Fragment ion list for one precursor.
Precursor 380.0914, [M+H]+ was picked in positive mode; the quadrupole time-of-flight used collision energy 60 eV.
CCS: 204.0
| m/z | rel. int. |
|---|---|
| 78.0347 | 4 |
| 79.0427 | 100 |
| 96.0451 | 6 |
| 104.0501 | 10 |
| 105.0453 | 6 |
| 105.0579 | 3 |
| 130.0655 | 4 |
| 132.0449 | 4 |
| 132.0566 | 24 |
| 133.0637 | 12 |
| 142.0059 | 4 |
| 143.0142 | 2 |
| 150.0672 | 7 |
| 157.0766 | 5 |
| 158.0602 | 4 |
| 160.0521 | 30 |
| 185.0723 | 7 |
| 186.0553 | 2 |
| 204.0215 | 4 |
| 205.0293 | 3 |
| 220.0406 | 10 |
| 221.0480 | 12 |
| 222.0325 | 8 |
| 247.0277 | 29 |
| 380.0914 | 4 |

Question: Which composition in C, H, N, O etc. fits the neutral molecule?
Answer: C19H14ClN5O2
Question: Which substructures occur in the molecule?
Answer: amide; benzene ring; pyridine; pyrazole; aryl chloride
Question: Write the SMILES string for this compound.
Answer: Cc1[nH]nc2ncc(C(=O)Nc3ccc(Oc4ccncc4)c(Cl)c3)cc12
